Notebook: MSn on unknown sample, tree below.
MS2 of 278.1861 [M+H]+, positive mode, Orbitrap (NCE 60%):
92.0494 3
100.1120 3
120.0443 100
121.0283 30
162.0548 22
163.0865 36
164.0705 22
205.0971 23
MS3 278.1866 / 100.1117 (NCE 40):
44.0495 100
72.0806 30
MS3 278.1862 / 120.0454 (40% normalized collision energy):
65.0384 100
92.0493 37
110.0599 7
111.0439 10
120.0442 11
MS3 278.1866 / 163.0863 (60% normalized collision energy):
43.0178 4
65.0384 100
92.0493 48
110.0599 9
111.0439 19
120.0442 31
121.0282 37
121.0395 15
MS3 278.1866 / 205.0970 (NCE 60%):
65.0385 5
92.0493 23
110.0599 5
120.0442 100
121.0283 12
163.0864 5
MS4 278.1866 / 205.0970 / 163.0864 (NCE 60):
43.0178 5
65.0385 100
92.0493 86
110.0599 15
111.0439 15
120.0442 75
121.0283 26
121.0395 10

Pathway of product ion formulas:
C15H24N3O2+, minus C9H10N2O2 gives C6H14N+
C15H24N3O2+, minus C8H18N2O gives C7H6NO+
C15H24N3O2+, minus C6H13NO gives C9H11N2O+
C15H24N3O2+, minus C4H11N gives C11H13N2O2+, minus C2H2O gives C9H11N2O+
- Suggest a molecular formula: C15H23N3O2
- What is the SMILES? CCN(CC)CCNC(=O)c1ccc(NC(C)=O)cc1
- Best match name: N-Acetylprocainamide
